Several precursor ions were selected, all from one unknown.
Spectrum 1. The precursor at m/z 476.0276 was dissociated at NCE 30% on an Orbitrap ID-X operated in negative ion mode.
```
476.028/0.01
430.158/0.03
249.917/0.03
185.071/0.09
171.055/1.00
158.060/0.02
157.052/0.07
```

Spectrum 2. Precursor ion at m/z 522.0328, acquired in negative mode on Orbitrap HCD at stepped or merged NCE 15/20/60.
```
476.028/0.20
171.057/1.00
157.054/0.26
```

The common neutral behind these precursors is 477.0349 from 476.0276 as [M-H]-, 477.0346 from 522.0328 as [M+HCOO]-.
FORMULA	C20H20BrN3O4S
FRAGMENTS	from the [M-H]- precursor, 249.917 C6H5BrNO3S-
SMILES	C(Cn1nc(-c2ccccc2)ccc1=O)NS(=O)(=O)c1cc(Br)ccc1OCC
